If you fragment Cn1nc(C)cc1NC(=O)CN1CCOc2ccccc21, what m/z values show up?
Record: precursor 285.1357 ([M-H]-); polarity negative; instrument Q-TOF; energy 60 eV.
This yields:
major (over 30%): [93.0351 [C6H5O-] 95.0488 [C6H7O-] 108.0567 [C5H6N3-] 110.0726 [C5H8N3-] 118.0304 [C7H4NO-]]
moderate (5 to 30%): [90.0346 [C6H4N-] 107.0376 108.0452 [C6H6NO-] 120.0462 [C7H6NO-]]
minor (up to 5%): [116.0524 [C8H6N-] 119.0509 [C8H7O-] 132.0451 [C8H6NO-]]
